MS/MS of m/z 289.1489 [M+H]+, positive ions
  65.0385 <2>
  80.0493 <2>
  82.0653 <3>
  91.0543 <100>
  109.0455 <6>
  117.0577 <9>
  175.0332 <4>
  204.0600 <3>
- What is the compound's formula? C15H20N4S
- The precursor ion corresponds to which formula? C15H21N4S+
- Label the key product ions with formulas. 204.0600 C10H10N3S+; 175.0332 C9H7N2S+; 91.0543 C7H7+; 82.0653 C5H8N+
- Enter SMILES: CC1(CN)CCN(c2nnc(Cc3ccccc3)s2)C1
- Instrument: Bruker timsTOF Pro 2
- CE: 60 eV
- CCS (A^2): 170.8
